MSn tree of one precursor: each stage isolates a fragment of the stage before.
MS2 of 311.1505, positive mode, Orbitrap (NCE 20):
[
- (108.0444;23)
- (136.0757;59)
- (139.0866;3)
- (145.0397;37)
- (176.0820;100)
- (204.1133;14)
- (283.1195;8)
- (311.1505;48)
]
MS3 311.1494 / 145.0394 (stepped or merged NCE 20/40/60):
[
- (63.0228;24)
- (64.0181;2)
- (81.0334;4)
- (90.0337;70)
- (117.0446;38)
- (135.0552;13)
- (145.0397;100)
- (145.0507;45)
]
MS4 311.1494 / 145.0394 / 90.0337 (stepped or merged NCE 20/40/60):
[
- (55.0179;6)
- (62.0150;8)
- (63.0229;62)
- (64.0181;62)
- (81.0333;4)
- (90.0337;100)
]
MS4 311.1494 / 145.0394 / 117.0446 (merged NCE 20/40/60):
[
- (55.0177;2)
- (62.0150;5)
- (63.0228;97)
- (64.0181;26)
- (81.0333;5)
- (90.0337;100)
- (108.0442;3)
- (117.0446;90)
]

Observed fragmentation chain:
C17H19N4O2+, minus C9H14N2O gives C8H5N2O+, minus C2HNO gives C6H4N+
C17H19N4O2+, minus C9H14N2O gives C8H5N2O+, minus CO gives C7H5N2+
ADDUCT	[M+H]+
FORMULA	C17H18N4O2
NAME	N-[(2-ETHOXYPYRIDIN-3-YL)METHYL]-N-METHYL-1H-1,3-BENZODIAZOLE-5-CARBOXAMIDE
SMILES	C(c1cccnc1OCC)N(C)C(=O)c1ccc2nc[nH]c2c1
